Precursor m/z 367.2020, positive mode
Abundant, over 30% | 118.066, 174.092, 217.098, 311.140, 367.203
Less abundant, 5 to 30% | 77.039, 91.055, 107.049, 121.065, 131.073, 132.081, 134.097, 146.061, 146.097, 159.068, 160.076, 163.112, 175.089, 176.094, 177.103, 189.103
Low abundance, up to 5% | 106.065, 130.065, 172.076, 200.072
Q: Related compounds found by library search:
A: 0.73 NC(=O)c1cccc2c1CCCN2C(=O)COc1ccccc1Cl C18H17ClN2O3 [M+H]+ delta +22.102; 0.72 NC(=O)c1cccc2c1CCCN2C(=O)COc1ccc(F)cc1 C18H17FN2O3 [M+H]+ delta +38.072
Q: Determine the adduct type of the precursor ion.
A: [M+H]+
Q: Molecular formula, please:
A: C22H26N2O3
Q: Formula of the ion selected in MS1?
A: C22H27N2O3+
Q: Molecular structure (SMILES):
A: CCC(C)c1ccccc1OCC(=O)N1CCCc2c(C(N)=O)cccc21
Q: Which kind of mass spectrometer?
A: Bruker timsTOF Pro 2
Q: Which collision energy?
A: stepped 20/40/60 eV
Q: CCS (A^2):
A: 193.9
